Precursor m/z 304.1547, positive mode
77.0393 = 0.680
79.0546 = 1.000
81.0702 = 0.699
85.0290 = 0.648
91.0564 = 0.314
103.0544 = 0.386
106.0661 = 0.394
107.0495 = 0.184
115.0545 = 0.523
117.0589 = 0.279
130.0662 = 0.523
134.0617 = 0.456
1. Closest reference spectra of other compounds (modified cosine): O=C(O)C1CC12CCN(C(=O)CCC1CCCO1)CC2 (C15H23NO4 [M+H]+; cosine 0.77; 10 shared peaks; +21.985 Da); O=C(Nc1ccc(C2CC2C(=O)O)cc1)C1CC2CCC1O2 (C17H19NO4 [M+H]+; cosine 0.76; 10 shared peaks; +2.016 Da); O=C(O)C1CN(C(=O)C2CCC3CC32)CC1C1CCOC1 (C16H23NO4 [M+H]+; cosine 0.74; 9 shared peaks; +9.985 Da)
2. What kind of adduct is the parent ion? [M+H]+
3. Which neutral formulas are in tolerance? C17H21NO4 (+1.2 ppm), C11H22N5O3P (+4.6 ppm), C7H23Cl2N9 (+6.8 ppm); 23 CHNOPSFCl formulas within 10 ppm
4. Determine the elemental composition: C17H21NO4
5. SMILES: O=C(CCC1CCCO1)Nc1ccc(C2CC2C(=O)O)cc1
6. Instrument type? Bruker timsTOF Pro 2
7. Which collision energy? 60 eV
8. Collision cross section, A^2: 181.2
